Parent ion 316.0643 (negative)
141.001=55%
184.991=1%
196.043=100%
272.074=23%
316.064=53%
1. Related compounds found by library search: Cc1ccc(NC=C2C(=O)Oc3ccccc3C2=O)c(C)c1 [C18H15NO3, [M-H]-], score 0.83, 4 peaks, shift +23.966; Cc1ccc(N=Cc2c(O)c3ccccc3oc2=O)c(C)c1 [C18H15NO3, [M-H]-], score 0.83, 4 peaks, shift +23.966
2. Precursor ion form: [M-H]-
3. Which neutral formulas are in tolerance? C17H8FN5O (+0.9 ppm), C10H16N5O3PS (+1.4 ppm), C16H15NO4S (-1.9 ppm); 29 CHNOPSFCl formulas within 5 ppm
4. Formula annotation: C16H15NO4S
5. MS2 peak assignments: 272.074 C15H14NO2S-; 196.043 C9H10NO2S-; 141.001 C6H5O2S-
6. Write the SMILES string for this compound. C(=O)(O)c1cccc(S(=O)(=O)N2CCc3ccccc3C2)c1
7. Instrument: Orbitrap ID-X
8. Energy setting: NCE 20
